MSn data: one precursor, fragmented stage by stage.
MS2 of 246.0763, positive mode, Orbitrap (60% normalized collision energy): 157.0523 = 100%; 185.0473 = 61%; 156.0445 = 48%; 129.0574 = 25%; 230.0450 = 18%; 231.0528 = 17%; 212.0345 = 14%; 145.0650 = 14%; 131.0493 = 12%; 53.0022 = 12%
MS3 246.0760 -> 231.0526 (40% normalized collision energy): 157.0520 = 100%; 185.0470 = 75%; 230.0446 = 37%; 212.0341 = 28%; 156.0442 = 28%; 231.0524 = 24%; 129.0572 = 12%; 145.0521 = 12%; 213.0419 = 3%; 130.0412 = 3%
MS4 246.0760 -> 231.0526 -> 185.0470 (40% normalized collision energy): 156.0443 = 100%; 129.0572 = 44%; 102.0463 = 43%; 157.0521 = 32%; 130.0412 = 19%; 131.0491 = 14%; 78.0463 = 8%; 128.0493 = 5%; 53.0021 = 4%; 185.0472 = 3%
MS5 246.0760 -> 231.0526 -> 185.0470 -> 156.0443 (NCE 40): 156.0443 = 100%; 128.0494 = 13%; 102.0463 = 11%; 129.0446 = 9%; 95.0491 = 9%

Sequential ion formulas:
C13H12NO4+ -(CH3)-> C12H9NO4+ -(CH2O2)-> C11H7NO2+ -(CHO)-> C10H6NO+
Which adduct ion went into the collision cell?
[M+H]+
Which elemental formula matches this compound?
C13H11NO4
Structural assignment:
COc1ccccc1-c1ccc(C(=O)O)c(=O)[nH]1
